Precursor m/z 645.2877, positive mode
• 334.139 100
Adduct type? [2M+Na]+
Which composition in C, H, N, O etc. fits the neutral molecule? C14H21N3O5
The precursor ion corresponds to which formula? C28H42N6NaO10+
Instrument: Bruker timsTOF Pro 2
Collision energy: stepped 20/40/60 eV
CCS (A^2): 237.6
